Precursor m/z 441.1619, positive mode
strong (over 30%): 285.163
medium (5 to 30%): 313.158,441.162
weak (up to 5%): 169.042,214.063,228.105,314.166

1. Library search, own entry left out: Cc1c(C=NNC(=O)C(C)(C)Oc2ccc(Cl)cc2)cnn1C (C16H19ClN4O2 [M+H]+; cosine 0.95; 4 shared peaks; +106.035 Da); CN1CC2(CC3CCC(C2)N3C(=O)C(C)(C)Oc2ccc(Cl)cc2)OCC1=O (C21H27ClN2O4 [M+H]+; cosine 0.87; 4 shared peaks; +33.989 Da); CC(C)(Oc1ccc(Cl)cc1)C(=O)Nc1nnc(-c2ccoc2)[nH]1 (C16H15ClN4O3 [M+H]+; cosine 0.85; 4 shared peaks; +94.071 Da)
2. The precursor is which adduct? [M+H]+
3. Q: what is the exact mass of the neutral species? 440.1537
4. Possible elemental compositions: C14H28F4N4O3S2 (+1.7 ppm), C21H29ClN2O4S (+2.2 ppm), C13H24F4N4O8 (+3.6 ppm), C16H29FN4O5S2 (-3.9 ppm); 122 CHNOPSFCl formulas within 5 ppm
5. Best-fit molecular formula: C21H29ClN2O4S
6. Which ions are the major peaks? 313.158 C15H25N2O3S+, 285.163 C14H25N2O2S+, 228.105 C11H18NO2S+
7. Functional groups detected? amide, sulfonamide, benzene ring, aryl chloride
8. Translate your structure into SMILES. CC(C)(Oc1ccc(Cl)cc1)C(=O)NC1C2CC3CC1CC(NS(C)(=O)=O)(C3)C2
9. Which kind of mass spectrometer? Orbitrap ID-X
10. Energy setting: NCE 20%
